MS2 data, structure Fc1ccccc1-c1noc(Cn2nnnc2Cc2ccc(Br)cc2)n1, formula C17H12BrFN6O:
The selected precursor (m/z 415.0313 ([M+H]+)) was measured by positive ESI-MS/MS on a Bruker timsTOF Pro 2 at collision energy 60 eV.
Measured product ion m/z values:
90.0468:13|95.0295:44|102.0344:26|121.0327:17|122.0406:20|135.0360:11|149.0516:86|168.9652:100
CCS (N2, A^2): 192.7
